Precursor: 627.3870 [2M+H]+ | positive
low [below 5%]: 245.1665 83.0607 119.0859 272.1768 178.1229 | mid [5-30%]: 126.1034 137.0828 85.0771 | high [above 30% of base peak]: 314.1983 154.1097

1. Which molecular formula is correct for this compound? C17H23N5O
2. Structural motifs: amide; secondary amine; benzene ring; pyrrolidine
3. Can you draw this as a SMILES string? Cc1ccc(CCC(=O)NC2CNCC2n2ccnn2)c(C)c1
4. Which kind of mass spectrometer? Bruker timsTOF Pro 2
5. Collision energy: 40 eV
6. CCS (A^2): 238.8
